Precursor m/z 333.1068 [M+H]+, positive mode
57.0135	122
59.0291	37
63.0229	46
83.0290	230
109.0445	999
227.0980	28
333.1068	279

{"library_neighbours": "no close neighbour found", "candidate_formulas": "C17H17FN2O2S (+0.1 ppm), C10H14F2N8OS (+4.8 ppm), C8H18ClFN6O5 (-4.8 ppm); 39 CHNOPSFCl formulas within 5 ppm", "formula": "C17H17FN2O2S", "precursor_ion": "C17H18FN2O2S+", "fragments": "109.0445 C7H6F+", "rdbe": "10", "groups": "sulfone; benzene ring; imidazole; aryl fluoride", "smiles": "CCCS(=O)(=O)c1nc2ccccc2n1Cc1ccccc1F", "instrument": "Orbitrap ID-X, MSn scans merged into one pseudo-MS2", "collision_energy": "merged NCE 20/30/40/60"}
